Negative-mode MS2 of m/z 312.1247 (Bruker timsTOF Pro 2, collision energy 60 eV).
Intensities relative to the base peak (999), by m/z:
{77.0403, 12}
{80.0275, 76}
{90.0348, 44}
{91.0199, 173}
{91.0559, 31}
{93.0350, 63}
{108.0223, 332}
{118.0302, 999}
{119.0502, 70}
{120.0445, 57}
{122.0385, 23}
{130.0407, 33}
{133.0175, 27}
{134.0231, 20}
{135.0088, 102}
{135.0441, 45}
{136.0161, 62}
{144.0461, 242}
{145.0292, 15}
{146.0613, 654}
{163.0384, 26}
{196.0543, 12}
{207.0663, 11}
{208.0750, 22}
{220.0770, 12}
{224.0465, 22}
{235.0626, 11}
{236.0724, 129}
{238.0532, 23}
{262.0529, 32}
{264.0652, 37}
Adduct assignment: [M-H]-. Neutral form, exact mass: 313.1314. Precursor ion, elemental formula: C18H18NO4-. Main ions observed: 236.0724 C15H10NO2-; 146.0613 C9H8NO-; 144.0461 C9H6NO-; 135.0088 C7H3O3-; 118.0302 C7H4NO-; 108.0223 C6H4O2-; 91.0199 C6H3O-; 80.0275 C5H4O-. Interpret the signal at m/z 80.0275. C5H4O-. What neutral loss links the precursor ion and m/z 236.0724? C3H8O2. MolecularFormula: C18H19NO4. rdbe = 10. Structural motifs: amide, phenol, methoxy, benzene ring. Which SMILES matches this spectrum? COc1ccc(C2(NC(=O)c3ccc(OC)cc3O)CC2)cc1. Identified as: 2-hydroxy-4-methoxy-N-[1-(4-methoxyphenyl)cyclopropyl]benzamide.
